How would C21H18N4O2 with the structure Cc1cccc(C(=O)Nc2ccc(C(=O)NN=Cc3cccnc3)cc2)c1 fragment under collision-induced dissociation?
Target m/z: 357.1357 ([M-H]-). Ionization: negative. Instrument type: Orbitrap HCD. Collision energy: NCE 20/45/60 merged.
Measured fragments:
357.1345 <100> [C21H17N4O2-] 210.0921 <72> [C14H12NO-] 41.9982 <16> [CNO-] 209.0846 <16> [C14H11NO-] 253.0983 <15> [C15H13N2O2-]
122.0247 <12> 92.0504 <9> [C6H6N-] 135.0563 <8> [C7H7N2O-] 91.0551 <7> [C7H7-] 118.0297 <7> [C7H4NO-]
235.0878 <5> [C15H11N2O-] 161.0356 <4> [C8H5N2O2-]
